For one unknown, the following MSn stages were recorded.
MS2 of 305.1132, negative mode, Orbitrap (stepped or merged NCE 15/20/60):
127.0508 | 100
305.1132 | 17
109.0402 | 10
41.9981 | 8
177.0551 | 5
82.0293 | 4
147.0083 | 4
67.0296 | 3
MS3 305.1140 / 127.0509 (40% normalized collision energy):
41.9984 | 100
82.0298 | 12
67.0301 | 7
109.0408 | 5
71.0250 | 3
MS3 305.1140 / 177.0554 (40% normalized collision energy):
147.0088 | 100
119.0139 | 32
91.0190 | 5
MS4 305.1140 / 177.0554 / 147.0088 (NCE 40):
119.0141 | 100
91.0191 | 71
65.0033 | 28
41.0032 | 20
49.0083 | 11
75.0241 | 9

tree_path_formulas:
C15H17N2O5-, minus C10H10O3 gives C5H7N2O2-
C15H17N2O5-, minus C5H8N2O2 gives C10H9O3-, minus C2H6 gives C8H3O3-
ADDUCT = [M-H]-
FORMULA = C15H18N2O5
SMILES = c1cc(OC)c(OC)cc1CC(=O)NC1CCC(=O)NC1=O
